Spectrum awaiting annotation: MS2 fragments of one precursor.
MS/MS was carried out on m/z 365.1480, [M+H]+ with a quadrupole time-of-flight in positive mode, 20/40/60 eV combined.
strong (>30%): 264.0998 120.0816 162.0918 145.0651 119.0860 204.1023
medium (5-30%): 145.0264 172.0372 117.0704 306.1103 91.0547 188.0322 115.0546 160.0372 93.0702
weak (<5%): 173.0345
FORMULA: C19H19F3N2O2
SMILES: CC(=O)NC(CC(=O)Nc1ccc(C(F)(F)F)cc1)c1ccc(C)cc1
